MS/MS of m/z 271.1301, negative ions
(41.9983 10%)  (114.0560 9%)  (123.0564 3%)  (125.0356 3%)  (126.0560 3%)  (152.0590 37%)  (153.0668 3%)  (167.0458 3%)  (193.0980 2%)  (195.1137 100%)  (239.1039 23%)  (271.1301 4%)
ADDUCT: [M-H]-
CANDIDATE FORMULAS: C8H16F4N6 (+0.4 ppm), C12H20N2O5 (+0.6 ppm), C13H16N6O (-4.3 ppm); 9 CHNOPSFCl formulas within 5 ppm
FORMULA: C12H20N2O5
SMILES: COC(=O)NC(C(=O)N1CCCC1C(=O)O)C(C)C
INSTRUMENT: Orbitrap ID-X, MSn scans merged into one pseudo-MS2
COLLISION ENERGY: merged NCE 15/20/40/60
